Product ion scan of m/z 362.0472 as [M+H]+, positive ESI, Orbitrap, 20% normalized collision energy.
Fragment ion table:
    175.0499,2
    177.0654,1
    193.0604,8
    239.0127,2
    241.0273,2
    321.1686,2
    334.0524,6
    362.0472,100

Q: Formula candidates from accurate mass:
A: C13H5F6N5O (+0.3 ppm), C10H17FNO8PS (+0.8 ppm), C12H15N3O6S2 (-0.8 ppm), C15H11F4NO3S (+1.0 ppm); 68 CHNOPSFCl formulas within 5 ppm
Q: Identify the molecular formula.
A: C12H15N3O6S2
Q: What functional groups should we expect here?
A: imide, sulfone, sulfonamide, pyridine
Q: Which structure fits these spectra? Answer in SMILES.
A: O=S(=O)(NCCS(C)(=O)=O)c1ccc(N2C(=O)CCC2=O)nc1
